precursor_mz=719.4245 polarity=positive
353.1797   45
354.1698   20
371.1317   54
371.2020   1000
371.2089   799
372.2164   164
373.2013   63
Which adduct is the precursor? [2M+Na]+. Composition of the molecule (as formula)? C18H28N4O3. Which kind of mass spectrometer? Bruker timsTOF Pro 2. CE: 20 eV. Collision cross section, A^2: 257.4.
